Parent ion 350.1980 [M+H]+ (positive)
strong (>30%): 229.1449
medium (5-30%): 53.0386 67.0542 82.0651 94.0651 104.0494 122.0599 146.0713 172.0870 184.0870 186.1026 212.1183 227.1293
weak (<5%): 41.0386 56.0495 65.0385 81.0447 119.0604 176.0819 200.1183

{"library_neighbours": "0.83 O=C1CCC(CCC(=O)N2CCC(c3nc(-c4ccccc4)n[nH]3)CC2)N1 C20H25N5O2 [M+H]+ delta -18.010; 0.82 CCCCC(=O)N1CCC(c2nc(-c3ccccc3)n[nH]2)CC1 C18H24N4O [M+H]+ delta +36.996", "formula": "C20H23N5O", "precursor_ion": "C20H24N5O+", "fragments": "229.1449 C13H17N4+, 227.1293 C13H15N4+, 212.1183 C13H14N3+, 172.0870 C10H10N3+, 122.0599 C7H8NO+", "smiles": "Cc1cc(C(=O)N2CCC(c3nc(-c4ccccc4)n[nH]3)CC2)c(C)[nH]1", "instrument": "Orbitrap ID-X, MSn scans merged into one pseudo-MS2", "collision_energy": "stepped or merged NCE 20/30/40/60"}
